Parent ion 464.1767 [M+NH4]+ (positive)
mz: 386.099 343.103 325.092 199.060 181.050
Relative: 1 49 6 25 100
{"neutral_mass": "446.1424", "formula": "C19H26O12", "class": "Hydrolyzable tannins", "smiles": "C(=O)(OCC1OC(OC(C)(C)C(=O)O)C(O)C(O)C1O)c1cc(OC)c(O)c(OC)c1", "instrument": "Orbitrap ID-X", "collision_energy": "NCE 15%"}
